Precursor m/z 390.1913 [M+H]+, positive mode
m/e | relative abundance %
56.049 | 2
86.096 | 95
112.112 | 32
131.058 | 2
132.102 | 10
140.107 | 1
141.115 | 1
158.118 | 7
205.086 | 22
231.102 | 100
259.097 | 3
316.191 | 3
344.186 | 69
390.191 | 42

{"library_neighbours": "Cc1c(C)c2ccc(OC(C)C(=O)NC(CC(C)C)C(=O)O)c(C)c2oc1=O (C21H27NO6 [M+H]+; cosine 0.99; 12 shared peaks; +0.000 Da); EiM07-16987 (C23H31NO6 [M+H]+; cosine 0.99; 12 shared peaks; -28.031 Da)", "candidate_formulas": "C21H27NO6 (+0.5 ppm), C16H34Cl2FN3S (+1.5 ppm), C15H28F4N3O2P (-3.9 ppm), C16H28ClF4N3O (-4.3 ppm), C19H32FNO2S2 (-4.7 ppm); 38 CHNOPSFCl formulas within 5 ppm", "formula": "C21H27NO6", "class": "Carboxylic acids and derivatives", "name": "EiM07-16861", "smiles": "c1c(CC)c2ccc(OC(C)C(=O)NC(CC(C)C)C(=O)O)c(C)c2oc1=O", "instrument": "Orbitrap ID-X", "collision_energy": "NCE 20%"}
